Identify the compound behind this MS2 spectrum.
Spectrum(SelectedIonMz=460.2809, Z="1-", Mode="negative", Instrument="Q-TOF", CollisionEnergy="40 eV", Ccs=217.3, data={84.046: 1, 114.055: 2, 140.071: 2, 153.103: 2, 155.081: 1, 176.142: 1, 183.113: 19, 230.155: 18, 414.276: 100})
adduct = [M+HCOO]-
neutral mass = 415.2835
fragments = 414.276 C24H36N3O3-; 230.155 C15H20NO-; 183.113 C9H15N2O2-
neutral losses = CH2O2 (formic acid from the adduct) to 414.276
formula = C24H37N3O3
groups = amide; tertiary amine; benzene ring; piperazine
smiles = CC(C)c1cccc(C(C)C)c1NC(=O)CCN1CCN(C(=O)C2CCCO2)CC1
name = N-[2,6-bis(propan-2-yl)phenyl]-3-[4-(oxolane-2-carbonyl)piperazin-1-yl]propanamide
